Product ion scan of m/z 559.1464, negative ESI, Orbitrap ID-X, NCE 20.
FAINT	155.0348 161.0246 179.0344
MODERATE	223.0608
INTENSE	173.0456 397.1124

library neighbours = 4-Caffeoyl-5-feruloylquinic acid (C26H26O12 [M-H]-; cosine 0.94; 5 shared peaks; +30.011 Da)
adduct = [M-H]-
formula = C27H28O13
fragments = 397.1124 C18H21O10-, 223.0608 C11H11O5-, 173.0456 C7H9O5-, 161.0246 C9H5O3-
neutral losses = C9H6O3 (a caffeoyl unit) to 397.1124
np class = Shikimates and Phenylpropanoids / Phenylpropanoids (C6-C3) / Cinnamic acids and derivatives
name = 5-O-caffeoyl-4-O-sinapoylquinic acid
smiles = COc1cc(C=CC(=O)OC2C(O)CC(O)(C(=O)O)CC2OC(=O)C=Cc2ccc(O)c(O)c2)cc(OC)c1O
